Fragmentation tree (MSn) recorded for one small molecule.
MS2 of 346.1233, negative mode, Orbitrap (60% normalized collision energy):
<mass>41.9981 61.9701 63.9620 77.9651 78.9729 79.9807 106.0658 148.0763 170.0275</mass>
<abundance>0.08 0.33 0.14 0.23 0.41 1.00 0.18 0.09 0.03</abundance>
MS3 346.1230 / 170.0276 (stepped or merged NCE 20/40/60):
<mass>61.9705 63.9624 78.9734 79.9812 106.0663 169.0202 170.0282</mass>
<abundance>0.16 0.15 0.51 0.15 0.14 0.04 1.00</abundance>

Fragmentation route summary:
C17H20N3O3S-, minus C10H12N2O gives C7H8NO2S-
Adduct	[M-H]-
Formula	C17H21N3O3S
Smiles	Cc1c(C(=O)N2CCCC2c2cccn2C)cccc1S(N)(=O)=O
